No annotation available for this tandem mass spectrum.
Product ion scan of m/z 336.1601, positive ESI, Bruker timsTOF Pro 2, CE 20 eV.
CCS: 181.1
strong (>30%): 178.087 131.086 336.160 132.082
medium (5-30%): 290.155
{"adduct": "[M+H]+", "formula": "C21H21NO3", "smiles": "O=C(O)C1CCN(C(=O)Cc2ccc3c(c2)CCC3)c2ccccc21"}
